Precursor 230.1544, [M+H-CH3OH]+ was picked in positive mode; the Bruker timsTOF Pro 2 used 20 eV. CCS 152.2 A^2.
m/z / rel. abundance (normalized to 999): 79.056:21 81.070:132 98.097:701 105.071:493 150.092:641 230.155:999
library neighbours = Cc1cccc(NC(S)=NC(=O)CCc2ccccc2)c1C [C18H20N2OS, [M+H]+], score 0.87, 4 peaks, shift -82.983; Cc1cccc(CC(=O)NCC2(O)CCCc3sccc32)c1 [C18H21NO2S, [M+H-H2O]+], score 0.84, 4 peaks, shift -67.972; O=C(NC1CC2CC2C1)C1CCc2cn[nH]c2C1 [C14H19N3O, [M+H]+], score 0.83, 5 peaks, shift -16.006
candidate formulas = C16H23NO2 (+1.8 ppm), C13H24FNO3 (-2.6 ppm), C11H24ClN5 (+5.0 ppm), C9H20FN7O (+7.7 ppm); 5 CHNOPSFCl formulas within 10 ppm
formula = C16H23NO2
fragments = 150.092 C9H12NO+; 105.071 C8H9+; 98.097 C6H12N+; 81.070 C6H9+
groups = amide, methoxy, benzene ring
smiles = COC1CCCCC1NC(=O)C(C)c1ccccc1
